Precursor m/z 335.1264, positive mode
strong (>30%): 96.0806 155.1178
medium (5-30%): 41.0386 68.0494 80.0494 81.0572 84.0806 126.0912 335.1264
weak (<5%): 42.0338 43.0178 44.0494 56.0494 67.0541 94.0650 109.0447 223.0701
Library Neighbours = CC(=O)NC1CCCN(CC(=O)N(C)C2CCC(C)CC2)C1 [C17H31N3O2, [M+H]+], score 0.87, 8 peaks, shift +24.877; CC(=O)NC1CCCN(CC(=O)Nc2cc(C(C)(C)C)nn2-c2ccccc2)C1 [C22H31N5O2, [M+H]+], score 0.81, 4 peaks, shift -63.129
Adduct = [M+H]+
Neutral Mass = 334.1197
Candidate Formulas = C14H20F6S (+0.4 ppm), C16H19ClN4O2 (-1.6 ppm), C9H18F4N6OS (-2.3 ppm), C19H20F2OS (-3.5 ppm), C11H22ClF3N4S (-4.4 ppm); 40 CHNOPSFCl formulas within 5 ppm
Formula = C16H19ClN4O2
Diagnostic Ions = 84.0806 = tetrahydropyridinium (piperidine type)
Smiles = CC(=O)NC1CCCN(Cc2nc(-c3ccc(Cl)cc3)no2)C1
Instrument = Orbitrap ID-X, MSn scans merged into one pseudo-MS2
Collision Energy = NCE 20/30/40/60 merged
